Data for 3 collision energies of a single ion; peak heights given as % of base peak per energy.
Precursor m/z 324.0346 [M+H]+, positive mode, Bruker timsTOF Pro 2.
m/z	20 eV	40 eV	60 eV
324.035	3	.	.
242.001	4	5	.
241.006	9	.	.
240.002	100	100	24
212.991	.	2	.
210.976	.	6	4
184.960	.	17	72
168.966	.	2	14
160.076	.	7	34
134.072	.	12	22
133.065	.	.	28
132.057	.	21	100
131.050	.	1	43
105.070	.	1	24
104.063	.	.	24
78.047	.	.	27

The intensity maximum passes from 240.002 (C10H11BrNO+) at low energy to 132.057 (C7H6N3+) at high energy.
Q: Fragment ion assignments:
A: 240.002 C10H11BrNO+; 184.960 C7H6BrO+; 168.966 C7H6Br+; 160.076 C10H10NO+; 134.072 C7H8N3+; 132.057 C7H6N3+; 131.050 C9H7O+; 105.070 C8H9+
Q: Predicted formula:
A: C13H14BrN3O2
Q: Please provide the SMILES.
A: Cc1nnc(CN2CCOc3ccc(Br)cc3C2)o1
